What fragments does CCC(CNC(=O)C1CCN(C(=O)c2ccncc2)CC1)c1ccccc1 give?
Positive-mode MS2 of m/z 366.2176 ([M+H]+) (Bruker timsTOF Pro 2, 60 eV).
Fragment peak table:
strong (>30%): 79.042 80.050 91.055
medium (5-30%): 78.035 82.066 105.045 106.030 107.037 112.076 118.066 135.056 144.082 145.077 161.108 171.093 189.103
